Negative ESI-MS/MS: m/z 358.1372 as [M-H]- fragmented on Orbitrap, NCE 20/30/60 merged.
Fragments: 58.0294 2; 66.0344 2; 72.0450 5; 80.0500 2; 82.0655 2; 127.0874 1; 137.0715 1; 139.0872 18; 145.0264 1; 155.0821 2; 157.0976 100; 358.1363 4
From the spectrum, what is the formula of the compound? C16H20F3N3O3
SMILES: C1C(O)C(CC(=O)NC)CN1C(=O)NCc1cccc(C(F)(F)F)c1
